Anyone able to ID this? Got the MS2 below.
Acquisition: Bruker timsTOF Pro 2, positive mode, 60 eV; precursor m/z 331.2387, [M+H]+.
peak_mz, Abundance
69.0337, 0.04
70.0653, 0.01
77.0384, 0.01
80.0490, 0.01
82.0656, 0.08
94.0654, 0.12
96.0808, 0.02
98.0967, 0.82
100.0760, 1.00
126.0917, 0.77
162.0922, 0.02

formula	C20H30N2O2
smiles	CC(CC(=O)N(CC(C)(C)C)c1ccccc1)N1CCCCC1=O
name	N-(2,2-dimethylpropyl)-3-(2-oxopiperidin-1-yl)-N-phenylbutanamide
